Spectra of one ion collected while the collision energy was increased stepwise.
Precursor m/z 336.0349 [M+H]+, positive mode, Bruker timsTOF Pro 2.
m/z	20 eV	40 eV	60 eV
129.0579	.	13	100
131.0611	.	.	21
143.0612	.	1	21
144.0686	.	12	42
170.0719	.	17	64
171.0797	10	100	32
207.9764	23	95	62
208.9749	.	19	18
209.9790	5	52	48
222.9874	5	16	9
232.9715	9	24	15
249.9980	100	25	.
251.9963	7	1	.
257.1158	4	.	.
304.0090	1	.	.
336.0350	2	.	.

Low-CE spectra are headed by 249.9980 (C10H9BrN3+); high-CE spectra are headed by 129.0579 (C9H7N+).
fragments	249.9980 C10H9BrN3+, 207.9764 C9H7BrN+, 170.0719 C10H8N3+, 129.0579 C9H7N+
formula	C14H14BrN3O2
smiles	COCCc1nc(Cc2c[nH]c3ccc(Br)cc23)no1
